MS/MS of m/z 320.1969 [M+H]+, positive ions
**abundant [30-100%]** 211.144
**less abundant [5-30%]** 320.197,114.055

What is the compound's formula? C17H25N3O3. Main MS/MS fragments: 211.144 C11H19N2O2+, 114.055 C5H8NO2+. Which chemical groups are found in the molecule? urea; pyridine; piperidine; morpholine. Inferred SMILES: Cc1cnccc1OCC1CCN(C(=O)N2CCOCC2)CC1. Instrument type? Orbitrap ID-X. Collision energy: NCE 15.
